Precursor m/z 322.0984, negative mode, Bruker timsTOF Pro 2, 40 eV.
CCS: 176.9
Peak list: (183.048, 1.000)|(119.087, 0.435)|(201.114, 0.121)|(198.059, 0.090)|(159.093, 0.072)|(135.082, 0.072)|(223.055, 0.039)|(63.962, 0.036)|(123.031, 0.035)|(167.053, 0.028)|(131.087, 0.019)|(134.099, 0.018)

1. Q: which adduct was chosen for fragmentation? [M-H]-
2. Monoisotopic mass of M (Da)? 323.1052
3. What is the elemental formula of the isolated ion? C13H16N5O3S-
4. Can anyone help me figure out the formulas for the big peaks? 198.059 C9H12NO2S-; 183.048 C9H11O2S-; 123.031 C4H3N4O-; 119.087 C9H11-; 63.962 O2S-
5. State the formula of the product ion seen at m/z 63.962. O2S-
6. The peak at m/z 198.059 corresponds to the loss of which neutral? C4H4N4O
7. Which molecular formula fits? C13H17N5O3S
8. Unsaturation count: 8
9. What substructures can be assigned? amide, sulfonamide, benzene ring
10. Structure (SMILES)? CCCc1ccc(S(=O)(=O)Nc2[nH]nnc2C(=O)NC)cc1
